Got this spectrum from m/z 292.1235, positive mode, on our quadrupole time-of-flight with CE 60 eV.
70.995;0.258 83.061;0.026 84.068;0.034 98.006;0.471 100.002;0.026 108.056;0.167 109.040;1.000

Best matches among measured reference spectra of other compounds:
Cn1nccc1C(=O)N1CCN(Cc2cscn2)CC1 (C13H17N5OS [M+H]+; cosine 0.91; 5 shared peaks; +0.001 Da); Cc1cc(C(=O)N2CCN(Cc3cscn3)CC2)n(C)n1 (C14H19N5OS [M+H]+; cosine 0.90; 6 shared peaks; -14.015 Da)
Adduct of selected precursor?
[M+H]+
Based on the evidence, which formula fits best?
C13H17N5OS
Deduce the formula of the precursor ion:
C13H18N5OS+
Major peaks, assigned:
109.040 C5H5N2O+; 108.056 C5H6N3+; 98.006 C4H4NS+; 84.068 C4H8N2+
Deduced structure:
Cc1cc(C(=O)N2CCN(Cc3cscn3)CC2)[nH]n1
